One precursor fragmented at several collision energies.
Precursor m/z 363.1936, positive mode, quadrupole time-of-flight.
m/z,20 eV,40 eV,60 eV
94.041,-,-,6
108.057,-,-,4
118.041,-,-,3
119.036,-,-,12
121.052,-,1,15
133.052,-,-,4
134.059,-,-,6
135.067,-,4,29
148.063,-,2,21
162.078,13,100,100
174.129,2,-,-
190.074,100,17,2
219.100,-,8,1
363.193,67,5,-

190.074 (C8H8N5O+) dominates at low energy and 162.078 (C7H8N5+) at high energy.
What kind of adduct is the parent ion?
[M+H]+
Anyone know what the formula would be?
C20H22N6O
Report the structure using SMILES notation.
Cc1ccccc1C1=CCN(C(=O)CN(C)c2ncnc3nc[nH]c23)CC1
